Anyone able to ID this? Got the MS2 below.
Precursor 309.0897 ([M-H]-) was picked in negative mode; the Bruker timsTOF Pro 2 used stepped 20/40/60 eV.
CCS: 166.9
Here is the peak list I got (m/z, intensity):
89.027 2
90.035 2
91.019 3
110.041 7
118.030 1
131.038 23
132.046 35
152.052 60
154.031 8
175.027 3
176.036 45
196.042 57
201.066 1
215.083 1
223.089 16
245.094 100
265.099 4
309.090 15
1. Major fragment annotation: 245.094 C13H13N2O3-; 196.042 C9H7FNO3-; 176.036 C9H6NO3-; 152.052 C8H7FNO-; 132.046 C8H6NO-
2. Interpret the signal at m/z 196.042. C9H7FNO3-
3. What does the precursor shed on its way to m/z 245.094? CHFO2
4. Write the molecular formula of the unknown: C14H15FN2O5
5. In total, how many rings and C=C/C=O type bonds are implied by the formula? 8
6. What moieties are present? carboxylic acid, amide, benzene ring, morpholine, aryl fluoride
7. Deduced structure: CC(=O)Nc1cc(C(=O)N2CCOCC2C(=O)O)ccc1F
